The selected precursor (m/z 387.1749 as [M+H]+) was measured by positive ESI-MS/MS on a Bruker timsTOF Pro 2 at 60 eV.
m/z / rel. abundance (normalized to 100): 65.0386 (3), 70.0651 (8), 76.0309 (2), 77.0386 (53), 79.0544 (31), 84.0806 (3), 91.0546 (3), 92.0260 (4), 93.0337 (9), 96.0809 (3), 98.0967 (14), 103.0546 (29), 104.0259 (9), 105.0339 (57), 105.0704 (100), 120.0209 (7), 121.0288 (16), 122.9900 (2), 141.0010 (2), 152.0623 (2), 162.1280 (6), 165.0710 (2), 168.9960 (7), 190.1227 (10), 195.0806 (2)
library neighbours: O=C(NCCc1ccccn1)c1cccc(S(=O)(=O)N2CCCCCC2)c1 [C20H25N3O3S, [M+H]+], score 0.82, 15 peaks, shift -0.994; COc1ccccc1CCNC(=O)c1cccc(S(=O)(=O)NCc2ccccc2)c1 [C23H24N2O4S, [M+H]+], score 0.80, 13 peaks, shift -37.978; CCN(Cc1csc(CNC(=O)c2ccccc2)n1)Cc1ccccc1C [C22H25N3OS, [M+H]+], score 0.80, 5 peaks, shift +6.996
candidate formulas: C26H23FO2 (-1.5 ppm), C16H29F2O6P (+1.7 ppm), C21H26N2O3S (+3.1 ppm), C12H26N4O10 (+7.1 ppm); 99 CHNOPSFCl formulas within 10 ppm
formula: C21H26N2O3S
smiles: O=S(=O)(c1cccc(C(=O)NCCc2ccccc2)c1)N1CCCCCC1
